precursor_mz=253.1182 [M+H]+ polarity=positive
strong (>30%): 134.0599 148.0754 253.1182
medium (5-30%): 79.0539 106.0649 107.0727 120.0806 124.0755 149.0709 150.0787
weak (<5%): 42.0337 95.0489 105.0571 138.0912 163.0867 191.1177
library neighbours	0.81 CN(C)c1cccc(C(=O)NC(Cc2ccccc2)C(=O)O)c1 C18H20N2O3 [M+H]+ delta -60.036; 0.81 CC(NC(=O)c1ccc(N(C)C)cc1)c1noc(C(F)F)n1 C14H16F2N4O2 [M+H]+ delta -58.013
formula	C12H16N2O4
smiles	O=C(O)C(CO)NC(=O)c1cccc(N(C)C)c1
instrument	Orbitrap ID-X
collision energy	NCE 20/60 merged
